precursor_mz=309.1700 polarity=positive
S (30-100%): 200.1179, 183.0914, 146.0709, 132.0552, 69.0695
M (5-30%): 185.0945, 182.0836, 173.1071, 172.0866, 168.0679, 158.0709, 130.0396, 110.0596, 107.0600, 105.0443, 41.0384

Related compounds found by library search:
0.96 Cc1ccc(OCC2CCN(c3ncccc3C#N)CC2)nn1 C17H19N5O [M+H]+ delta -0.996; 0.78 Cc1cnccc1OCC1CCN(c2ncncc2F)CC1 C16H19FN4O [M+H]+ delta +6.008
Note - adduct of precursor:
[M+H]+
Elemental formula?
C18H20N4O
What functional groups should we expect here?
nitrile, pyridine, piperidine
Proposed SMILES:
Cc1cnccc1OCC1CCN(c2cccnc2C#N)CC1
MS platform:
Orbitrap ID-X
Energy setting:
60% (normalized)
